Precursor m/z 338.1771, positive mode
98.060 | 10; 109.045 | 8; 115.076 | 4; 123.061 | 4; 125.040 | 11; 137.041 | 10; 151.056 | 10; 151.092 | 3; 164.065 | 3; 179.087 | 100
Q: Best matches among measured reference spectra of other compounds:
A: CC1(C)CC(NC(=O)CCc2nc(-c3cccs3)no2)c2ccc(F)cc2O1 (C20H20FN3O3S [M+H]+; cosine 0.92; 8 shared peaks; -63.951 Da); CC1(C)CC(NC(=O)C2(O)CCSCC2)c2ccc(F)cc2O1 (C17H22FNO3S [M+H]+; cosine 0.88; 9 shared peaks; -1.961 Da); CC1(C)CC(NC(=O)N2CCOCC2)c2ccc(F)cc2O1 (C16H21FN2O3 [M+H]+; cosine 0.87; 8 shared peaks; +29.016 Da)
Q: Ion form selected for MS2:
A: [M+H]+
Q: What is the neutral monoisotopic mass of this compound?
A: 337.1689
Q: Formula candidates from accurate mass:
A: C11H24FN7O2S (+0.6 ppm), C18H24FNO4 (+2.6 ppm), C14H29ClN3O2P (+3.7 ppm); 34 CHNOPSFCl formulas within 10 ppm
Q: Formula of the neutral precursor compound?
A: C18H24FNO4
Q: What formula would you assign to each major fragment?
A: 179.087 C11H12FO+, 151.056 C9H8FO+, 137.041 C8H6FO+, 125.040 C7H6FO+, 123.061 C8H8F+, 115.076 C6H11O2+, 109.045 C7H6F+, 98.060 C5H8NO+
Q: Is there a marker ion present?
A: 109.045 = fluorobenzyl
Q: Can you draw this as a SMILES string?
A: COC1(C(=O)NC2CC(C)(C)Oc3cc(F)ccc32)CCOCC1
Q: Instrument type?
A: Bruker timsTOF Pro 2
Q: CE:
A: 40 eV
Q: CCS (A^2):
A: 180.6
